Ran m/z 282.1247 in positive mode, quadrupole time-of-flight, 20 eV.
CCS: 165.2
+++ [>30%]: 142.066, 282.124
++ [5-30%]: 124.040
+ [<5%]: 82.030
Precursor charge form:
[M+H]+
What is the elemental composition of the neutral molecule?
C16H15N3O2
Which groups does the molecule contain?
amide, benzene ring, pyridine
Tentative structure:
Cc1noc(C)c1C(=O)NCc1cccc2cccnc12
